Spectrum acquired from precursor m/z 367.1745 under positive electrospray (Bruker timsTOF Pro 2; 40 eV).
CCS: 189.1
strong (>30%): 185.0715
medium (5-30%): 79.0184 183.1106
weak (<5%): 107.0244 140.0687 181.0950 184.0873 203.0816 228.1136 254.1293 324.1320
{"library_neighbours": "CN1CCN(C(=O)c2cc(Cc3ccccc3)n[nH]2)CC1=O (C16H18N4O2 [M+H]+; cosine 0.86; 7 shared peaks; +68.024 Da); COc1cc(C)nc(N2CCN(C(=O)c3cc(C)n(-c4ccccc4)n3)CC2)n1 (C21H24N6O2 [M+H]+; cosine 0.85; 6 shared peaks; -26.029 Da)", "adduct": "[M+H]+", "candidate_formulas": "C18H21F3N4O (+1.3 ppm), C21H20F2N4 (+4.4 ppm), C9H25ClF2N8O3 (-9.3 ppm); 68 CHNOPSFCl formulas within 10 ppm", "formula": "C18H21F3N4O", "fragments": "324.1320 C16H17F3N3O+; 185.0715 C11H9N2O+; 183.1106 C7H14F3N2+; 107.0244 C5H3N2O+; 79.0184 C5H3O+", "rdbe": "9", "groups": "amide, tertiary amine, benzene ring, piperazine, pyrazole, trifluoromethyl", "smiles": "CC(N1CCN(C(=O)c2cc(Cc3ccccc3)n[nH]2)CC1)C(F)(F)F"}
